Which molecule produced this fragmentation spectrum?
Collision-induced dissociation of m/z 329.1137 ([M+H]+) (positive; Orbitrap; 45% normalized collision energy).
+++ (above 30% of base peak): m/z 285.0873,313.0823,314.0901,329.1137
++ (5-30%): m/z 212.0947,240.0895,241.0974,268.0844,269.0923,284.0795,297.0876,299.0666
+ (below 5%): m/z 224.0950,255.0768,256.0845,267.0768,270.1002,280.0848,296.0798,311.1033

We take [M+H]+, so the intact neutral weighs 329.1137 - 1.0073 = 328.1064 Da.
Within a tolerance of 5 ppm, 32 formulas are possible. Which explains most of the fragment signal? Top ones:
C9H18ClFN6O4 +0.7 ppm, 95%
C17H16N2O5 +1.5 ppm, 100%
C15H18F2N2O2S +2.2 ppm, 94%
Fragments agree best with C17H16N2O5, which has 11 rings plus double bonds and a +1.5 ppm error.
Subformula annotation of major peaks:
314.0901 C16H14N2O5+, loss of a methyl radical (CH3)
313.0823 C16H13N2O5+, loss of CH4
297.0876 C16H13N2O4+, loss of methanol (CH4O)
285.0873 C15H13N2O4+, loss of C2H4O
269.0923 C15H13N2O3+, loss of C2H4O2
268.0844 C15H12N2O3+, loss of C2H5O2
240.0895 C14H12N2O2+, loss of C3H5O3
Compound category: Organoheterocyclic compounds > Diazanaphthalenes > Naphthyridines
Matched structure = 8,9-dimethoxy-2,4-dimethyl-5-oxo-5,6-dihydrobenzo[c][2,7]naphthyridine-1-carboxylic acid, C17H16N2O5, O=C(O)c1c(C)nc(C)c2c(O)nc3cc(OC)c(OC)cc3c12
